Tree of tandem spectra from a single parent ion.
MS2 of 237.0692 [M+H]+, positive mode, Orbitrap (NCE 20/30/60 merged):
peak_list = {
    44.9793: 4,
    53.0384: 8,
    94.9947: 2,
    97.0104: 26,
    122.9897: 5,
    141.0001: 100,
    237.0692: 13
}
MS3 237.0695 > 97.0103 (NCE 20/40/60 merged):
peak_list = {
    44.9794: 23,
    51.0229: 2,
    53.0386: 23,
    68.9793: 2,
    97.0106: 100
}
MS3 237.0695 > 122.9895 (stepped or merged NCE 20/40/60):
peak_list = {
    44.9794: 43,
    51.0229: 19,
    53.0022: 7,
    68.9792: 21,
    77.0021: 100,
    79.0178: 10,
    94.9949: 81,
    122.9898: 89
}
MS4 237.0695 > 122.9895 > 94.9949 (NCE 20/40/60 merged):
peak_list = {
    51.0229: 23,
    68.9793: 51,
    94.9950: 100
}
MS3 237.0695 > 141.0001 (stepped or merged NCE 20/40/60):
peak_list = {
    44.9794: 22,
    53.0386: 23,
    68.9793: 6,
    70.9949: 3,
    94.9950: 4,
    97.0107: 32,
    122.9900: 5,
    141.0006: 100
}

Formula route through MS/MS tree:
C11H13N2O2S+ -(C6H8N2O2)-> C5H5S+
C11H13N2O2S+ -(C5H10N2O)-> C6H3OS+ -(CO)-> C5H3S+
C11H13N2O2S+ -(C5H8N2)-> C6H5O2S+
Q: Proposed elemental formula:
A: C11H12N2O2S
Q: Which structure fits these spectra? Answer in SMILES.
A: O=C(O)c1cc(Cn2nc(C)cc2C)cs1
